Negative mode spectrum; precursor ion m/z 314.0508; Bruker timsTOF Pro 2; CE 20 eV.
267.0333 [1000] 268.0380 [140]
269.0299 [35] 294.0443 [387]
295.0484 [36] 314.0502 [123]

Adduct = [M-H]-
Candidate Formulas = C16H11ClFN3O (+1.9 ppm), C15H16Cl2FNO (-3.9 ppm), C19H10ClN3 (+5.6 ppm), C10H16Cl2FN3O3 (+8.9 ppm); 61 CHNOPSFCl formulas within 10 ppm
Formula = C16H11ClFN3O
Rdbe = 12
Smiles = c1ccn(-c2ccc(C(=O)Nc3ccc(Cl)cc3F)cc2)n1
